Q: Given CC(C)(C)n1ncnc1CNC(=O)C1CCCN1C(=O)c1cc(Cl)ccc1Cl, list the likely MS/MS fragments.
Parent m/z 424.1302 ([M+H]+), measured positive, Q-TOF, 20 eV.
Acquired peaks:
ABUNDANT at m/z 270.009 [C12H10Cl2NO2+], 368.068 [C15H16Cl2N5O2+].
LESS ABUNDANT at m/z 242.014 [C11H10Cl2NO+], 424.131 [C19H24Cl2N5O2+].
LOW ABUNDANCE at m/z 350.058 [C15H14Cl2N5O+].
